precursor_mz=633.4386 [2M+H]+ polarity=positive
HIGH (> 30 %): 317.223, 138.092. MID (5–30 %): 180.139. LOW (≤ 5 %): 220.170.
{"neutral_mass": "316.2151", "formula": "C19H28N2O2", "fragments": "317.223 C19H29N2O2+; 180.139 C11H18NO+; 138.092 C8H12NO+", "rdbe": "7", "smiles": "Cc1noc(C)c1C(C)(C)NC(=O)C1C2CC3CC(C2)CC1C3", "instrument": "Bruker timsTOF Pro 2", "collision_energy": "40 eV", "ccs": "254.4"}
